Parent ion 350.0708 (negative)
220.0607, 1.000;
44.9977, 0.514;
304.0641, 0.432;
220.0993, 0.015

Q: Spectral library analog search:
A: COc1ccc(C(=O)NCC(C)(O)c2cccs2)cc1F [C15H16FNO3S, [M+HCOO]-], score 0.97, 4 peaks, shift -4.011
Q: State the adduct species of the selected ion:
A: [M+HCOO]-
Q: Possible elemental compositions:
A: C13H9F2N5O2 (+0.5 ppm), C15H15NO4S (+1.4 ppm), C9H21Cl2N3O2S (-1.8 ppm), C16H11N5S (-3.0 ppm), C16H8FN5O (+4.3 ppm); 26 CHNOPSFCl formulas within 5 ppm
Q: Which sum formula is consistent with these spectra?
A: C15H15NO4S
Q: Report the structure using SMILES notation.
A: CC(O)(CNC(=O)c1ccc2c(c1)OCO2)c1cccs1
Q: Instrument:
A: Orbitrap ID-X
Q: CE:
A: NCE 20%
